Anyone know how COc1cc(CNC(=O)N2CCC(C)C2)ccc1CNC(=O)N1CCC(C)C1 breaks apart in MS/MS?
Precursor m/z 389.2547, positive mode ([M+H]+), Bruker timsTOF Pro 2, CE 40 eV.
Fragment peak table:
INTERMEDIATE (5-30%) | 69.070 [C5H9+] 84.081 [C5H10N+] 121.065 [C8H9O+] 176.071 [C10H10NO2+] 249.160 [C14H21N2O2+] 261.160 [C15H21N2O2+]
DOMINANT (above 30% of base peak) | 86.097 [C5H12N+] 112.076 [C6H10NO+]
CCS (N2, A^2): 206.9
